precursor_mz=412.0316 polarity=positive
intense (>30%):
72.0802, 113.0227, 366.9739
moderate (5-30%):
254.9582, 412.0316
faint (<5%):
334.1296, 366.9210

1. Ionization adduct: [M+H]+
2. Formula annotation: C16H18BrN3O3S
3. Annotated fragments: 366.9739 C14H12BrN2O3S+; 113.0227 C5H5O3+; 72.0802 C4H10N+
4. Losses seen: C2H7N (dimethylamine or ethylamine) to 366.9739
5. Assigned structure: CN(C)CCN(C(=O)C1=COCCO1)c1nc2ccc(Br)cc2s1
6. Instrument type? Orbitrap ID-X
7. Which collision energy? 30% (normalized)
